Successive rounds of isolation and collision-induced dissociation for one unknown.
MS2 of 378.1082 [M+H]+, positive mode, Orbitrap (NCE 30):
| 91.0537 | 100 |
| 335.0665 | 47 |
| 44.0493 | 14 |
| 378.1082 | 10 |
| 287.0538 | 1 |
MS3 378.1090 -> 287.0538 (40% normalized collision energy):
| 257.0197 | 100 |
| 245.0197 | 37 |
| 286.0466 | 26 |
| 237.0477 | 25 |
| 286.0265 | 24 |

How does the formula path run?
C21H20N3S2+ -(C7H7)-> C14H13N3S2+
FORMULA: C21H19N3S2
SMILES: CN1CCc2nc(SCc3ccccc3)c(C#N)c(-c3cccs3)c2C1
